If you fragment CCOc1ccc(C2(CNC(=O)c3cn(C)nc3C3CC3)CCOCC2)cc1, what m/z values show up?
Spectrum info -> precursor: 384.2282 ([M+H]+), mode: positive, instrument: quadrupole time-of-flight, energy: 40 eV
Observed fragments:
149.072 100
121.077 63
94.066 9
80.050 6
108.045 4
166.098 4
173.097 3
145.065 3
93.045 2
